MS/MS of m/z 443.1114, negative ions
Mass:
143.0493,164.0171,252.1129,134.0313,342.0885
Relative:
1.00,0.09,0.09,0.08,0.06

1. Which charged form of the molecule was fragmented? [M-H]-
2. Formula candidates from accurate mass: C19H22F6O3S (-1.6 ppm), C22H24N2O4S2 (+2.1 ppm), C12H22F2N8O4S2 (+3.0 ppm); 309 CHNOPSFCl formulas within 10 ppm
3. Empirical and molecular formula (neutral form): C22H24N2O4S2
4. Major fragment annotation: 164.0171 C8H6NOS-
5. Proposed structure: O=C(Cc1ccc(S(=O)(=O)N2CCCC2)s1)NCCOc1ccc2ccccc2c1
6. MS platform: Bruker timsTOF Pro 2
7. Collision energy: 60 eV
8. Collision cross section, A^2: 209.8
